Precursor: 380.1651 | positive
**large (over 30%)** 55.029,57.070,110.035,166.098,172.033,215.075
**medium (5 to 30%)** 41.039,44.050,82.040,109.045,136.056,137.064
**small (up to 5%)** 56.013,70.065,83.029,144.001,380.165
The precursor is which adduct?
[M+H]+
Elemental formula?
C18H23ClFN5O
Which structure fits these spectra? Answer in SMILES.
CC(C)Cn1cc(NC(=O)N2CCN(c3ccc(F)cc3Cl)CC2)cn1
Instrument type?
Orbitrap ID-X, MSn scans merged into one pseudo-MS2
Collision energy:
NCE 20/30/40/60 merged
